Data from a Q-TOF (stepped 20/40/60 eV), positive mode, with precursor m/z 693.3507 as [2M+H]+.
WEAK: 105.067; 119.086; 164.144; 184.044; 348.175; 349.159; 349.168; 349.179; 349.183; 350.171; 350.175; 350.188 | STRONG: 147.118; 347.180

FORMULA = C19H26N2O2S
FRAGMENTS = 184.044 C8H10NO2S+, 147.118 C11H15+
RDBE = 8
SMILES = c1ccc(C(C)NCc2ccc(C(C)(C)C)cc2)cc1S(N)(=O)=O
